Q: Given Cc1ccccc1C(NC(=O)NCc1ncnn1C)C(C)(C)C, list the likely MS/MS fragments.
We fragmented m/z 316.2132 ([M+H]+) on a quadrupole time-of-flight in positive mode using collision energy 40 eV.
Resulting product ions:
strong (>30%): 84.056 96.056 105.070 113.082 119.086
medium (5-30%): 139.062
weak (<5%): 77.039 79.054 91.054 103.055 117.070
CCS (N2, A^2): 177.6
